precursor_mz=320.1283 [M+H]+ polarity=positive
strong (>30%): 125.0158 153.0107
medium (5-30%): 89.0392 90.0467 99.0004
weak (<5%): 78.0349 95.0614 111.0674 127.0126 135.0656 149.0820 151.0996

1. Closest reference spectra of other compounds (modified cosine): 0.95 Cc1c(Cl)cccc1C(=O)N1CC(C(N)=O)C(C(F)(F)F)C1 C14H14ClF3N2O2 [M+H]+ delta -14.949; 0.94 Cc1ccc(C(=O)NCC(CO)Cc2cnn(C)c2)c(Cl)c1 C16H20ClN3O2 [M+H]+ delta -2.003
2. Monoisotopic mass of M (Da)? 319.1200
3. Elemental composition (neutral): C15H18ClN5O
4. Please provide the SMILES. Cc1ccc(C(=O)N2CCCC2c2nc(N)n(C)n2)c(Cl)c1
5. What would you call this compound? 3-[1-(2-chloro-4-methylbenzoyl)pyrrolidin-2-yl]-1-methyl-1H-1,2,4-triazol-5-amine
6. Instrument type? Bruker timsTOF Pro 2
7. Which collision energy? 60 eV
8. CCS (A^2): 175.5
